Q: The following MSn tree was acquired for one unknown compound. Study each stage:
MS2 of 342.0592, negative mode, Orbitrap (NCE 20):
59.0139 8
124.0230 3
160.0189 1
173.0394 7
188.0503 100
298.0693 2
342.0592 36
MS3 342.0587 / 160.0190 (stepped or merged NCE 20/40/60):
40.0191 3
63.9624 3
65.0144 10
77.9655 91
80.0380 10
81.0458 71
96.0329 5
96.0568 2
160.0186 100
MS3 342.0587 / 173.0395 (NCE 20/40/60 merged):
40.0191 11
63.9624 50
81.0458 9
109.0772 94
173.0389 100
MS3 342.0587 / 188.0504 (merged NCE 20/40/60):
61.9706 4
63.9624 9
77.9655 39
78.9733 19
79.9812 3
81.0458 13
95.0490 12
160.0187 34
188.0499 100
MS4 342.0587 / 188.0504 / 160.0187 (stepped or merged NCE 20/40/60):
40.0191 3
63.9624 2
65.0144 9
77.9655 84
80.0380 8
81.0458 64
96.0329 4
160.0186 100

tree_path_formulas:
C13H16N3O4S2-, minus C7H7NO2S gives C6H9N2O2S-
C13H16N3O4S2-, minus C7H6O2S gives C6H10N3O2S-, minus C2H4 gives C4H6N3O2S-
Q: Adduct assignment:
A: [M-H]-
Q: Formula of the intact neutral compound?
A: C13H17N3O4S2
Q: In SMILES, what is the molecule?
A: CCn1cc(S(=O)(=O)NC(CC(=O)O)c2ccsc2)nc1C
